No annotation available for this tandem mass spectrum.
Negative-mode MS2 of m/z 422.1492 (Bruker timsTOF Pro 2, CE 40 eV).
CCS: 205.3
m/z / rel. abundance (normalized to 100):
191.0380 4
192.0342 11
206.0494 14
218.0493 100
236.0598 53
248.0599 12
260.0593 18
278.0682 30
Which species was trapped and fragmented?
[M+HCOO]-
Anyone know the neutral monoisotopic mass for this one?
377.1506
Give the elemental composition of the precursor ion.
C20H25ClN3O5-
What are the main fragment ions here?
278.0682 C13H13ClN3O2-, 236.0598 C11H11ClN3O-, 218.0493 C11H9ClN3-
Give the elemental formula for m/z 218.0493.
C11H9ClN3-
Seeing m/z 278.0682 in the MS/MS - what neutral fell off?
C7H12O3
Formula:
C19H24ClN3O3
Compute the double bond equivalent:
9
Contained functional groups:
amide; alcohol; benzene ring; pyrazole; aryl chloride
Any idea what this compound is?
N-[3-(4-chlorophenyl)-1-(2-hydroxyethyl)-1H-pyrazol-5-yl]-2-(1-hydroxycyclohexyl)acetamide
2D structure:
O=C(CC1(O)CCCCC1)Nc1cc(-c2ccc(Cl)cc2)nn1CCO
